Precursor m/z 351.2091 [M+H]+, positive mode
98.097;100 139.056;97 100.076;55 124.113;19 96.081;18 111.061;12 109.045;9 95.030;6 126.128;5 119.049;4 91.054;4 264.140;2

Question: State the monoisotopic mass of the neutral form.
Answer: 350.2006
Question: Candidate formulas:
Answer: C17H32FO4P (-1.1 ppm), C12H27FN8OS (+1.6 ppm), C19H27FN2O3 (+3.6 ppm), C18H35ClO2S (-8.0 ppm), C17H27ClN6 (+9.3 ppm); 34 CHNOPSFCl formulas within 10 ppm
Question: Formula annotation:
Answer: C19H27FN2O3
Question: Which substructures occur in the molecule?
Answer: amide, tertiary amine, benzene ring, piperidine, morpholine, aryl fluoride
Question: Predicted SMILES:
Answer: CC(Oc1cccc(F)c1)C(=O)N1CCC(CN2CCOCC2)CC1
Question: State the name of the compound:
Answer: 2-(3-fluorophenoxy)-1-{4-[(morpholin-4-yl)methyl]piperidin-1-yl}propan-1-one
Question: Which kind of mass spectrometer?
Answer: Bruker timsTOF Pro 2
Question: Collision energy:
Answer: 40 eV
Question: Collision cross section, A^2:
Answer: 177.9
